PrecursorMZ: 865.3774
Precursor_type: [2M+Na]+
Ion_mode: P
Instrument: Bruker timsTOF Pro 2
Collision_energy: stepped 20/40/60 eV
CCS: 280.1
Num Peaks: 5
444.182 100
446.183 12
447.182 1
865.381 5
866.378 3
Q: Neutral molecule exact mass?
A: 421.1936
Q: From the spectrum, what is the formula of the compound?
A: C23H27N5OS
Q: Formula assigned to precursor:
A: C46H54N10NaO2S2+
